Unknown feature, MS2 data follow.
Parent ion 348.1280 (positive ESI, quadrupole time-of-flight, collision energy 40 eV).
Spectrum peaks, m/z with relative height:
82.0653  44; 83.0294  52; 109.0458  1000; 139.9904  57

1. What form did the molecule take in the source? [M+H]+
2. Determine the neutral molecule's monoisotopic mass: 347.1201
3. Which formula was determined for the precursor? C18H20ClFN3O+
4. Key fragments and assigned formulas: 139.9904 C6H3ClNO+, 109.0458 C7H6F+, 82.0653 C5H8N+
5. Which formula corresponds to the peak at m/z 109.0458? C7H6F+
6. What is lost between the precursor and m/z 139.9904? C12H17FN2
7. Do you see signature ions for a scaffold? 109.0458 = fluorobenzyl
8. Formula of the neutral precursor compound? C18H19ClFN3O
9. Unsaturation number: 10
10. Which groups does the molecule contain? amide, tertiary amine, benzene ring, pyridine, piperidine, aryl fluoride, aryl chloride
11. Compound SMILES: C1CC(NC(=O)c2cnccc2Cl)CCN1Cc1ccccc1F
